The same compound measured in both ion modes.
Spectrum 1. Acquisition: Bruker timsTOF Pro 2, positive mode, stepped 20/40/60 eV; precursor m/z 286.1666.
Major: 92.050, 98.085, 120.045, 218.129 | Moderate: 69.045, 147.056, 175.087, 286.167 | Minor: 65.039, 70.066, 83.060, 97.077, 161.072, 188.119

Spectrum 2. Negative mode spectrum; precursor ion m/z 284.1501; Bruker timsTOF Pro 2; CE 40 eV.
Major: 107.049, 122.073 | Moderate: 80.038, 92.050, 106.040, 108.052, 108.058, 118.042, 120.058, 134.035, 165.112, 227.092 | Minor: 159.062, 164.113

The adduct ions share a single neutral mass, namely 285.1593 from 286.1666 as [M+H]+, 285.1574 from 284.1501 as [M-H]-.
- Neutral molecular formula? C15H19N5O
- Assign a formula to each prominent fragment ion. from the [M+H]+ precursor, 218.129 C12H16N3O+, 147.056 C8H7N2O+, 120.045 C7H6NO+, 98.085 C5H10N2+, 92.050 C6H6N+
- Candidate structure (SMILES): Cc1ccc(C(=O)N2CCN(C)C(c3ncc[nH]3)C2)cn1
